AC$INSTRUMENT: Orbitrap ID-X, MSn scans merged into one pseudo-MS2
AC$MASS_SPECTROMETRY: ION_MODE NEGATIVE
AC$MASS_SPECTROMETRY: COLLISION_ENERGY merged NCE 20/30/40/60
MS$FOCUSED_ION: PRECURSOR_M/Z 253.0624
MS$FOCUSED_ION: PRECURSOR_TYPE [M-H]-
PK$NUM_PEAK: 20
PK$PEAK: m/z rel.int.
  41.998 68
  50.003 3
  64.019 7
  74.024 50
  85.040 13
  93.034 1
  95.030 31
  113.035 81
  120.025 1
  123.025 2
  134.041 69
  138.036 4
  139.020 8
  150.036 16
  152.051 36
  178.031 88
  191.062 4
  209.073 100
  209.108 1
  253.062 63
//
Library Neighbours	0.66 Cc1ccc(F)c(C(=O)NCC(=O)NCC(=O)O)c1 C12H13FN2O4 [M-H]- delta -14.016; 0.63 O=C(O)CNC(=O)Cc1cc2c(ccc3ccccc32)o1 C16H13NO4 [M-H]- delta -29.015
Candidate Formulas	C6H12ClFN6O2 (+1.0 ppm), C7H16ClN4O2P (-1.0 ppm), C9H13F3N2OS (-1.5 ppm), C11H11FN2O4 (-2.4 ppm); 11 CHNOPSFCl formulas within 5 ppm
Formula	C11H11FN2O4
Neutral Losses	CO2 (carbon dioxide) to 209.073, C2H5NO2 (glycine) to 178.031
Diagnostic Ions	74.024 = glycinate; 41.998 = cyanate
Smiles	O=C(O)CNC(=O)CNC(=O)c1ccc(F)cc1
